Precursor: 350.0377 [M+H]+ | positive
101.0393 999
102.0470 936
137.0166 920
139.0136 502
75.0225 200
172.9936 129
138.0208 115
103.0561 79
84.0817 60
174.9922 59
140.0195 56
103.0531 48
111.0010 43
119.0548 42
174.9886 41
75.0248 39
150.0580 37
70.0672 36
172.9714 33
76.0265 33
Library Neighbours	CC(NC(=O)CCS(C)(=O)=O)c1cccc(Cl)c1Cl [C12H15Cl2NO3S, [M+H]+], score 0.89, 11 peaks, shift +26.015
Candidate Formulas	C14H17Cl2NO3S (-0.6 ppm), C10H15ClF3N3OS2 (+2.0 ppm), C9H11ClF3N3O6 (+4.5 ppm), C15H12ClN3O3S (+4.7 ppm), C12H8ClN7O4 (-6.3 ppm); 119 CHNOPSFCl formulas within 10 ppm
Formula	C14H17Cl2NO3S
Fragments	172.9936 C8H7Cl2+, 137.0166 C8H6Cl+, 102.0470 C8H6+, 101.0393 C8H5+, 75.0225 C6H3+
Smiles	CC(C(=O)N1CCS(=O)(=O)C(C)C1)c1ccc(Cl)c(Cl)c1
Name	4-[2-(3,4-dichlorophenyl)propanoyl]-2-methyl-1lambda6-thiomorpholine-1,1-dione
Instrument	Bruker timsTOF Pro 2
Collision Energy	60 eV
Ccs	178.7
